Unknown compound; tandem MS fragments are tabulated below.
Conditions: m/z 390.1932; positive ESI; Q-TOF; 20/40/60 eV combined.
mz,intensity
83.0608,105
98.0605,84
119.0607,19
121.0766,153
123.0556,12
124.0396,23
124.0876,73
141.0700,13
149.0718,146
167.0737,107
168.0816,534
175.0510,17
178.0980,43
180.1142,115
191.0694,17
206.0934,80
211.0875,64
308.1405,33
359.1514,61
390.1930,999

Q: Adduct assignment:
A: [M+H]+
Q: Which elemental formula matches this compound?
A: C22H23N5O2
Q: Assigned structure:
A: CN1C(=O)CC(C(=O)NCc2ccc(-c3ccncc3)cc2)C1c1nccn1C
